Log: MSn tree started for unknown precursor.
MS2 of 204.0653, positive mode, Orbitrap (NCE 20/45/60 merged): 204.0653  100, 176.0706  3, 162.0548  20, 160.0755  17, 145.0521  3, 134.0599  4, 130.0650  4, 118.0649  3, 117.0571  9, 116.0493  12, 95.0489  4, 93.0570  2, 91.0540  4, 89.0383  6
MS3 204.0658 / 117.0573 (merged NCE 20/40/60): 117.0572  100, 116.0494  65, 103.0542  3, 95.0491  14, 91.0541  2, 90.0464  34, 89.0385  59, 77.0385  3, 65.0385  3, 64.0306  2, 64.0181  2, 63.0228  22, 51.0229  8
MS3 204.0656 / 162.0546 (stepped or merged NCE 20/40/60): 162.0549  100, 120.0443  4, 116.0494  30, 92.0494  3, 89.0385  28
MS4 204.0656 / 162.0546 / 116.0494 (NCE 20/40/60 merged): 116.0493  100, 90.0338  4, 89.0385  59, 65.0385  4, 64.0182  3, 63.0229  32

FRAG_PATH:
C11H10NO3+, minus C3H3O3 gives C8H7N+
C11H10NO3+, minus C2H2O gives C9H8NO2+, minus CH2O2 gives C8H6N+
1. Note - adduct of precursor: [M+H]+
2. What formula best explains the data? C11H9NO3
3. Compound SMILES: Cn1c(C(=O)O)cc(=O)c2ccccc21
